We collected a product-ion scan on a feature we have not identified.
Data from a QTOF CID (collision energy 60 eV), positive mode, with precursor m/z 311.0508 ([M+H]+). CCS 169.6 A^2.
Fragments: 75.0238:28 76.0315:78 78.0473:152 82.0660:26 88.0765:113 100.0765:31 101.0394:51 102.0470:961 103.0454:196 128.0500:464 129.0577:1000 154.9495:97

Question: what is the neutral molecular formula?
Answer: C12H15BrN4O
Question: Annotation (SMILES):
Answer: c1cc(-n2cc(CN(C)CCO)nn2)ccc1Br
